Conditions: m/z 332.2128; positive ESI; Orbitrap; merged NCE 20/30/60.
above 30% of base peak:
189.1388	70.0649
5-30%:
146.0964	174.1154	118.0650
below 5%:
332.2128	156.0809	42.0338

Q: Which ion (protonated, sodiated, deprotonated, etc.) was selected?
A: [M+H]+
Q: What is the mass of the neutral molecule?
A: 331.2048
Q: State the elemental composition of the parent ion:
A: C22H26N3+
Q: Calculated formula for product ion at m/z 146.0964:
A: C10H12N+
Q: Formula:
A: C22H25N3
Q: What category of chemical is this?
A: Organoheterocyclic compounds > Diazinanes > Piperazines
Q: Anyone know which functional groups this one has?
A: tertiary amine; aniline nitrogen; benzene ring; pyridine; piperazine
Q: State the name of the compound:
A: Centhaquine
Q: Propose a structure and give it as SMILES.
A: Cc1cccc(N2CCN(CCc3ccc4ccccc4n3)CC2)c1
